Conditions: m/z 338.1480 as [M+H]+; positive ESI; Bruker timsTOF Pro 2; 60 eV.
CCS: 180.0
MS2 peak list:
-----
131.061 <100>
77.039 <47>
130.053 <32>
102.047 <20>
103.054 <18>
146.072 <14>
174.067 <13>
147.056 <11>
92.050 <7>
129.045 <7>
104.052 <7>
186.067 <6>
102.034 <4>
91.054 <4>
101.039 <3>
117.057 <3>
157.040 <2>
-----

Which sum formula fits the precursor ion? C17H19F3N3O+. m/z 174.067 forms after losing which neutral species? C8H11F3. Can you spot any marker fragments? 77.039 = phenyl. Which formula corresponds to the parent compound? C17H18F3N3O. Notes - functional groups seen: amide, benzene ring, trifluoromethyl. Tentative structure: O=C(NCC1CCCC(C(F)(F)F)C1)c1cnnc2ccccc12.
